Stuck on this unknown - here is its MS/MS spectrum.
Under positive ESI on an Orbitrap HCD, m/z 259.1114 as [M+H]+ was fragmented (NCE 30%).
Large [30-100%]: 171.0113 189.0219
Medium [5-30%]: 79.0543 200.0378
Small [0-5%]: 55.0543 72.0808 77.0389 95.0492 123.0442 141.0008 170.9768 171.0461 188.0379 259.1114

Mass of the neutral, [M+H]+ basis: 259.1114 - 1.0073 = 258.1041 Da
Elemental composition C11H18N2O3S (+1.2 ppm, RDBE 4), picked from 13 formulas within 5 ppm.
Fragment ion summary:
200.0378 C8H10NO3S+, loss of C3H9N
171.0113 C7H7O3S+, loss of C4H12N2
79.0543 C6H7+, loss of C5H12N2O3S
55.0543 C4H7+, loss of C7H12N2O3S
Structure: COc1ccccc1S(=O)(=O)NCCC(C)N (C11H18N2O3S).
